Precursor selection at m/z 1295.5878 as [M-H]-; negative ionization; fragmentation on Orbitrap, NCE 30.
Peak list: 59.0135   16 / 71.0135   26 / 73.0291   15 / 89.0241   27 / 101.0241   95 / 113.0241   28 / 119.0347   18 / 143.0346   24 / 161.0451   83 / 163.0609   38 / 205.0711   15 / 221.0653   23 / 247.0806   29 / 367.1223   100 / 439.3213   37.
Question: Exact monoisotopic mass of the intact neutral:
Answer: 1296.5986
Question: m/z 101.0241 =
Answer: C4H5O3-
Question: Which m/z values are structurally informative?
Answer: 113.0241 = hexuronic-acid or hexose ring fragment, 59.0135 = acetate or sugar cross-ring ion
Question: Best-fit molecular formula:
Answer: C60H96O30
Question: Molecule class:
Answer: Lipids and lipid-like molecules > Prenol lipids > Terpene glycosides
Question: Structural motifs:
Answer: carboxylic acid; ester; alcohol; glycoside
Question: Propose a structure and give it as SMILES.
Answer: CC1OC(OC2C(CO)OC(OCC3OC(OC(=O)C45CCC(C)(C)CC4C4=CCC6C7(C)CC(O)C(OC8OC(CO)C(O)C(O)C8O)C(C)(C(=O)O)C7CCC6(C)C4(C)CC5)C(OC4OC(CO)C(O)C(O)C4O)C(O)C3O)C(O)C2O)C(O)C(O)C1O
